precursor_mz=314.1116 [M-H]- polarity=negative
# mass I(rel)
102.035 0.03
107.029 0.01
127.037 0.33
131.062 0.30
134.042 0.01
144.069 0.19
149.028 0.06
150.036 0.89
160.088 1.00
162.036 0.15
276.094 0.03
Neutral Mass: 315.1183
Candidate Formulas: C9H17ClF3N7 (+0.9 ppm), C17H15F2N3O (+1.8 ppm), C11H26ClN3OS2 (-5.4 ppm), C11H18ClN7O2 (-6.9 ppm), C12H18FN5O2S (+7.5 ppm); 42 CHNOPSFCl formulas within 10 ppm
Formula: C17H15F2N3O
Fragments: 160.088 C9H10N3-; 150.036 C8H5FNO-; 127.037 C7H5F2-
Groups: amide, benzene ring, imidazole, aryl fluoride
Smiles: Cc1ccc2[nH]c(CNC(=O)Cc3c(F)cccc3F)nc2c1
Name: 2-(2,6-difluorophenyl)-N-[(5-methyl-1H-1,3-benzodiazol-2-yl)methyl]acetamide
Instrument: Bruker timsTOF Pro 2
Collision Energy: 40 eV
Ccs: 176.6
